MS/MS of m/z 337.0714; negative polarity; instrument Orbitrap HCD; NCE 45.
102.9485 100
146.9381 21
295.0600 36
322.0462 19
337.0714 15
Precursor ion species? [M-H]-. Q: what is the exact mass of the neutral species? 338.0790. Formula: C19H14O6. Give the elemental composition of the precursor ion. C19H13O6-. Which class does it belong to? Phenylpropanoids and polyketides > Angucyclines. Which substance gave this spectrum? Rabelomycin. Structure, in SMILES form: C1(=O)c2c(O)cccc2C(=O)c2c1c(O)cc1c2C(=O)CC(C)(O)C1. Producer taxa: Streptomyces venezuelae, Streptomyces olivaceus.
